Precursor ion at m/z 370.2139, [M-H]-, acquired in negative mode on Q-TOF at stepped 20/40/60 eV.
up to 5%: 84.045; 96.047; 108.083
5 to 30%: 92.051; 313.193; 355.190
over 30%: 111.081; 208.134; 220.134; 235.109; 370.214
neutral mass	371.2209
precursor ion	C21H28N3O3-
fragments	355.190 C20H25N3O3-; 235.109 C12H15N2O3-; 220.134 C13H18NO2-; 208.134 C12H18NO2-; 111.081 C7H11O-
formula	C21H29N3O3
groups	lactam; urea; benzene ring
smiles	C=C(C)C1OCCC1CNC(=O)N(C)C1CCCN(c2ccccc2)C1=O
